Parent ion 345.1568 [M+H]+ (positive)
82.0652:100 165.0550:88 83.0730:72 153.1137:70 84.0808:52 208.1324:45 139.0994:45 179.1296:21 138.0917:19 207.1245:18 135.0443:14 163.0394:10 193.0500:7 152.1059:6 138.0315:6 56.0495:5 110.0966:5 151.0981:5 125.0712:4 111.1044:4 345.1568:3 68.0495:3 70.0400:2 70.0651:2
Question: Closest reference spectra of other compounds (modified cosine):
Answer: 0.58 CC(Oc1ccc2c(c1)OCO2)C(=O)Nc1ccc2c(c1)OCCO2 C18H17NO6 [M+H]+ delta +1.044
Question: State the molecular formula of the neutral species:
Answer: C17H20N4O4
Question: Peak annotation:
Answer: 179.1296 C9H15N4+; 165.0550 C9H9O3+; 153.1137 C7H13N4+; 139.0994 C8H13NO+; 138.0917 C8H12NO+; 84.0808 C5H10N+; 83.0730 C5H9N+; 82.0652 C5H8N+
Question: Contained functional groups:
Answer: amide; benzene ring; piperidine
Question: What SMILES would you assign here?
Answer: CC(Oc1ccc2c(c1)OCO2)C(=O)N1CCC(n2nccn2)CC1
Question: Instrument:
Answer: Orbitrap ID-X
Question: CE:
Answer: NCE 30
